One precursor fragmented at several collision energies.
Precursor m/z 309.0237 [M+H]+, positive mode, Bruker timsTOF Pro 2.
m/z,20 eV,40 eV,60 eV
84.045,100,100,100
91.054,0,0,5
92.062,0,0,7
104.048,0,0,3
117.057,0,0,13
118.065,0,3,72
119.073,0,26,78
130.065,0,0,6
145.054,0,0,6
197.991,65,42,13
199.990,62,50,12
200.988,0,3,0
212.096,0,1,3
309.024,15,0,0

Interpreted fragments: 197.991 C8H9BrN+, 119.073 C8H9N+, 118.065 C8H8N+, 117.057 C8H7N+, 84.045 C4H6NO+
Give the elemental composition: C13H13BrN2O2
Candidate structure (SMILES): c1c(Br)ccc2c1N(C(=O)C1CCC(=O)N1)CC2
